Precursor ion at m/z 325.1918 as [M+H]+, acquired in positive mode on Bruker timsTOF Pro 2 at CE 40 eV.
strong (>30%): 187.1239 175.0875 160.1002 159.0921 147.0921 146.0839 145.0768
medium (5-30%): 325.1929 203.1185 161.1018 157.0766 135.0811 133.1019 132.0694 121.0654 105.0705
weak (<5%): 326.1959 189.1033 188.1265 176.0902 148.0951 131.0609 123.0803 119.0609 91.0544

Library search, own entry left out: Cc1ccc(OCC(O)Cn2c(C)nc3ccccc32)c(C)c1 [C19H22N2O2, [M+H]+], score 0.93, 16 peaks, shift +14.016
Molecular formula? C20H24N2O2
Which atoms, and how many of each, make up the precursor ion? C20H25N2O2+
Top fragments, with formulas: 187.1239 C12H15N2+, 175.0875 C10H11N2O+, 160.1002 C10H12N2+, 159.0921 C10H11N2+, 147.0921 C9H11N2+, 146.0839 C9H10N2+, 145.0768 C9H9N2+, 105.0705 C8H9+
Q: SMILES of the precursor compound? CCc1nc2ccccc2n1CC(O)COc1cc(C)ccc1C
What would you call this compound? 1-(2,5-dimethylphenoxy)-3-(2-ethyl-1H-1,3-benzodiazol-1-yl)propan-2-ol
